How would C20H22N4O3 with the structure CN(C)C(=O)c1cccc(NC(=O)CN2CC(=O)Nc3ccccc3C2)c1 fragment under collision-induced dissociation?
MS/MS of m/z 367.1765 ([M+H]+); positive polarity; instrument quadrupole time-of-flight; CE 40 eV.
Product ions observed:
mz,intensity,formula
79.055,2,C6H7+
91.055,3,C7H7+
106.066,100,C7H8N+
118.066,28,C8H8N+
146.060,3,C9H8NO+
147.092,28,C9H11N2+
161.072,2,C9H9N2O+
173.071,2,C10H9N2O+
189.066,7,C10H9N2O2+
322.119,3,C18H16N3O3+
